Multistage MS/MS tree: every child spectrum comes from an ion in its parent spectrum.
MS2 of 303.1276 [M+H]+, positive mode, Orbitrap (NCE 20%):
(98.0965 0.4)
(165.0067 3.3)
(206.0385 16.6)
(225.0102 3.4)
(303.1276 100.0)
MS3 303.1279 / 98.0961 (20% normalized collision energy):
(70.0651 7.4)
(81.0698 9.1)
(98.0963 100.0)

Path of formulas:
C15H19N4OS+, minus C9H7N3OS gives C6H12N+
1. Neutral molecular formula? C15H18N4OS
2. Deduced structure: Cc1nc(N)c2c(C)c(C(=O)N3CCCC4CC43)sc2n1
